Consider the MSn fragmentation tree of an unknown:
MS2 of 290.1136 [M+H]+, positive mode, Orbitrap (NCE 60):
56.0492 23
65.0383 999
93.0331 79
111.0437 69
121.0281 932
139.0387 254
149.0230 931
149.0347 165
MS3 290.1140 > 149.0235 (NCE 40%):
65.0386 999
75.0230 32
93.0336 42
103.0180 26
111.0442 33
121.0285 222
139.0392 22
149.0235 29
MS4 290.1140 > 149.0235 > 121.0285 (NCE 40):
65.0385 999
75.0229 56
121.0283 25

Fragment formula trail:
C14H16N3O4+ -(C6H11N3O)-> C8H5O3+ -(CO)-> C7H5O2+
formula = C14H15N3O4
smiles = CCC(NC(=O)c1cccc(C(=O)O)c1)c1noc(C)n1
